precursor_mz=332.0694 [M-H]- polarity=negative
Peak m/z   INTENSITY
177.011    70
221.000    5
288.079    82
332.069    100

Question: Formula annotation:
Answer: C17H16ClNO4
Question: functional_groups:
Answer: carboxylic acid, amide, benzene ring, piperidine, furan, aryl chloride
Question: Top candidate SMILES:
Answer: O=C(O)C1CCCN(C(=O)c2ccc(-c3ccccc3Cl)o2)C1
Question: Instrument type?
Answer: Orbitrap ID-X
Question: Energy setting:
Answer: NCE 20
